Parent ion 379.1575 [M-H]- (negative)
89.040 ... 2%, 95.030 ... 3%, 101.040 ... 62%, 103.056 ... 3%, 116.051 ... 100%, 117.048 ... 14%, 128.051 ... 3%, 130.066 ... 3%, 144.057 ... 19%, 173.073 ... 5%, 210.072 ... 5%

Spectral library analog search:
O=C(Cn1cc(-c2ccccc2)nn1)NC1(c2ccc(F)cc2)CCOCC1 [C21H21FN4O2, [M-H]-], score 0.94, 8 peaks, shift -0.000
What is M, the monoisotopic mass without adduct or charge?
380.1649
Provide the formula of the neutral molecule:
C21H21FN4O2
Which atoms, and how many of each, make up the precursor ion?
C21H20FN4O2-
Deduced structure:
O=C(Cn1cc(-c2ccccc2)nn1)NC1(c2cccc(F)c2)CCOCC1
MS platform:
Bruker timsTOF Pro 2
Which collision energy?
60 eV
Collision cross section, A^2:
192.7
